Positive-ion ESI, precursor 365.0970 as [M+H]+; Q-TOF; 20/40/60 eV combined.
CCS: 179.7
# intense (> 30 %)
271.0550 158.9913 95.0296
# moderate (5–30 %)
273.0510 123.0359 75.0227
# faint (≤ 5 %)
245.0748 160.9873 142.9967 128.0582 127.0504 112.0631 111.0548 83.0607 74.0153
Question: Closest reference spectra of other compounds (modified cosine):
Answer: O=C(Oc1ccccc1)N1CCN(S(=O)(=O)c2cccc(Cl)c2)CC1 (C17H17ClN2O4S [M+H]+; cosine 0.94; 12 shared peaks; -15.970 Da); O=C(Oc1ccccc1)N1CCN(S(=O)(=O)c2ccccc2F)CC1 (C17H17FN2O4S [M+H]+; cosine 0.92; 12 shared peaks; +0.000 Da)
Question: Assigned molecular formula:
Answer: C17H17FN2O4S
Question: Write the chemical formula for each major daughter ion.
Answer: 271.0550 C11H12FN2O3S+; 158.9913 C6H4FO2S+; 95.0296 C6H4F+
Question: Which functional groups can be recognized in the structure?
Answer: sulfonamide, carbamate, benzene ring, piperazine, aryl fluoride
Question: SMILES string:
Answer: O=C(Oc1ccccc1)N1CCN(S(=O)(=O)c2ccc(F)cc2)CC1
Question: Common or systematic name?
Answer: phenyl 4-(4-fluorobenzenesulfonyl)piperazine-1-carboxylate
